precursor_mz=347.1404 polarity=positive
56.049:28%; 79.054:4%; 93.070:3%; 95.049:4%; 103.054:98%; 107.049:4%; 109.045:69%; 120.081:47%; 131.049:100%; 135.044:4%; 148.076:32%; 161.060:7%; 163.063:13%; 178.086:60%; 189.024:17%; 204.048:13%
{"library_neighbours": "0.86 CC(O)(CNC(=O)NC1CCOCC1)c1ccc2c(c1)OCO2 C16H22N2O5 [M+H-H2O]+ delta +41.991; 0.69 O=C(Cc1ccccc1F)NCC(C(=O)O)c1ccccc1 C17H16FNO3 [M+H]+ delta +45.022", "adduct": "[M+H]+", "formula": "C18H19FN2O4", "groups": "alcohol; urea; benzene ring; aryl fluoride", "smiles": "CC(O)(CNC(=O)NCc1ccc(F)cc1)c1ccc2c(c1)OCO2", "instrument": "Orbitrap ID-X", "collision_energy": "NCE 60%"}
